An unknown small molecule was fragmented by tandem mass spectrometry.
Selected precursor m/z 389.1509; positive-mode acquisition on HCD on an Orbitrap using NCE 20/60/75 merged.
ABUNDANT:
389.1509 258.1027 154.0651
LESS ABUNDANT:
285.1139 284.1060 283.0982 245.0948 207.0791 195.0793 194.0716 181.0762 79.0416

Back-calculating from [M+H]+, 389.1509 - 1.0073 yields a neutral mass of 388.1436 Da.
Within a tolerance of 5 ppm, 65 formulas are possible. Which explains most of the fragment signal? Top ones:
C24H16N6 -0.1 ppm, 100%
C16H17F5N6 +0.4 ppm, 98%
C16H20N8O2S +1.6 ppm, 100%
C21H17FN6O -3.0 ppm, 100%
Tie-break: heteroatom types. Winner C24H16N6 (-0.1 ppm, RDBE 20); runner-up C16H20N8O2S needs more element kinds.
Explaining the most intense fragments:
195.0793 C12H9N3+, loss of C12H8N3
194.0716 C12H8N3+, loss of C12H9N3
79.0416 C5H5N+, loss of C19H12N5
Record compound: Ridinilazole [C24H16N6] c1cc(-c2nc3ccc(-c4ccc5nc(-c6ccncc6)[nH]c5c4)cc3[nH]2)ccn1
